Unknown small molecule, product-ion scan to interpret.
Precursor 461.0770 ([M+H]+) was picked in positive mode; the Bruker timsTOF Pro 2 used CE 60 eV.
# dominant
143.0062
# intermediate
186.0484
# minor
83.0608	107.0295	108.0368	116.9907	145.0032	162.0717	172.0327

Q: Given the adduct [M+H]+, what is the neutral mass? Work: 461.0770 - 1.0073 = 460.0697 Da.
The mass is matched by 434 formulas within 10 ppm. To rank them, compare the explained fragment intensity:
C15H10ClF5N10 -0.3 ppm, 100%
C19H13F5N2O6 +0.8 ppm, 100%
C19H22ClFN2O4S2 +0.8 ppm, 100%
Candidates C19H22ClFN2O4S2 and C15H10ClF5N10 share identical fragment coverage; final call C19H22ClFN2O4S2 (+0.8 ppm, RDBE 9).
Reading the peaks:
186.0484 C9H10ClFN+, loss of C10H13NO4S2
143.0062 C7H5ClF+, loss of C12H18N2O4S2
107.0295 C7H4F+, loss of C12H19ClN2O4S2
Each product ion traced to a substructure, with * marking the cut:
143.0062 *Cc1c(F)cccc1Cl
107.0295 *Cc1c(*)cccc1F
Matched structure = 1-[(2-chloro-6-fluorophenyl)methyl]-4-(5-methanesulfonyl-2-methylbenzenesulfonyl)piperazine, C19H22ClFN2O4S2, Cc1ccc(S(C)(=O)=O)cc1S(=O)(=O)N1CCN(Cc2c(F)cccc2Cl)CC1
